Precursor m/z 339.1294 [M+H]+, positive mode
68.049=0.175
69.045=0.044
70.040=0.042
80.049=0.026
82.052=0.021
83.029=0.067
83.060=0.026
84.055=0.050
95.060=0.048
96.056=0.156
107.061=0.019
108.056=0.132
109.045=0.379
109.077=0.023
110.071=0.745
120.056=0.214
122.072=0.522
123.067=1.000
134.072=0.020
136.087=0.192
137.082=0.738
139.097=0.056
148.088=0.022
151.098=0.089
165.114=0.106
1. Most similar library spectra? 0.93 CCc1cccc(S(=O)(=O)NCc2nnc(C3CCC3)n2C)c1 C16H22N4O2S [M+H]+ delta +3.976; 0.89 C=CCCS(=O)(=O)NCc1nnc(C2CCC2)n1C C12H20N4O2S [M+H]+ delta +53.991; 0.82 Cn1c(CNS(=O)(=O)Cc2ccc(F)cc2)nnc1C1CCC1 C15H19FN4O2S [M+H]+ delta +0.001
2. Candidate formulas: C17H23ClN2OS (+0.5 ppm), C15H19FN4O2S (+2.5 ppm), C18H24ClO2P (+5.6 ppm), C9H19ClF4N6O (-7.0 ppm), C12H21Cl2FN6 (+9.6 ppm); 72 CHNOPSFCl formulas within 10 ppm
3. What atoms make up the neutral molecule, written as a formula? C15H19FN4O2S
4. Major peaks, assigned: 137.082 C6H9N4+, 123.067 C5H7N4+, 122.072 C6H8N3+, 110.071 C5H8N3+, 109.045 C7H6F+
5. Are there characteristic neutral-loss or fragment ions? 109.045 = fluorobenzyl
6. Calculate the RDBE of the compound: 8
7. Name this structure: N-[(5-cyclobutyl-4-methyl-4H-1,2,4-triazol-3-yl)methyl]-3-fluoro-2-methylbenzene-1-sulfonamide
8. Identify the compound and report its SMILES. Cc1c(F)cccc1S(=O)(=O)NCc1nnc(C2CCC2)n1C
9. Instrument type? Bruker timsTOF Pro 2
10. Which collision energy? 60 eV
11. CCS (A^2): 178.2
